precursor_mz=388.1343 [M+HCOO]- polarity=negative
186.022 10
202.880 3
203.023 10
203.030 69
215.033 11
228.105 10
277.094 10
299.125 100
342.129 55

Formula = C15H22FN3O3S
Fragments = 342.129 C15H21FN3O3S-, 299.125 C14H20FN2O2S-, 203.030 C7H8FN2O2S-
Neutral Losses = CH2O2 (formic acid from the adduct) to 342.129
Name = 2-{1-[2-fluoro-4-(methylsulfamoyl)phenyl]azepan-4-yl}acetamide
Smiles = CNS(=O)(=O)c1ccc(N2CCCC(CC(N)=O)CC2)c(F)c1
Instrument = Bruker timsTOF Pro 2
Collision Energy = 40 eV
Ccs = 180.8
